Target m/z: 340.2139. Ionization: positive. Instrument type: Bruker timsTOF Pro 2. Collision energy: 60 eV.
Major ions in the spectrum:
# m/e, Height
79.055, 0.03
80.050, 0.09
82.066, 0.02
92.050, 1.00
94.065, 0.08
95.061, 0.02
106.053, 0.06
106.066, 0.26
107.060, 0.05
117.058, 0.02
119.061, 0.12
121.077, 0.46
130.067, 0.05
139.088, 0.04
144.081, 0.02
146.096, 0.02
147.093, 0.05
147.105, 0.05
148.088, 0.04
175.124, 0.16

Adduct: [M+H]+
Formula: C19H25N5O
Groups: amide; tertiary amine; aniline nitrogen; pyridine; piperidine
Smiles: CN(C)c1ccnc(C(=O)NC2CCN(Cc3ccncc3)CC2)c1
